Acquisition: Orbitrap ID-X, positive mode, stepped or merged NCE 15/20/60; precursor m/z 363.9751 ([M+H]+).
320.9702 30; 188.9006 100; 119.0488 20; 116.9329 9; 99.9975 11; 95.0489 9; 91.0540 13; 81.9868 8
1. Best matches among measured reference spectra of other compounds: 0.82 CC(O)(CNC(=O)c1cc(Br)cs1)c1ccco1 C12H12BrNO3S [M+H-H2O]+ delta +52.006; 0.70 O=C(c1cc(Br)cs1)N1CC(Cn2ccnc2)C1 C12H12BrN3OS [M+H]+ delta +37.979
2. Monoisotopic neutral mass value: 362.9677
3. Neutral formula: C14H10BrN3O2S
4. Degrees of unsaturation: 11
5. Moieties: amide; benzene ring; thiophene; aryl bromide
6. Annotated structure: Cc1ccc(-c2nnc(NC(=O)c3ccc(Br)s3)o2)cc1
7. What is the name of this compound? KKL-10
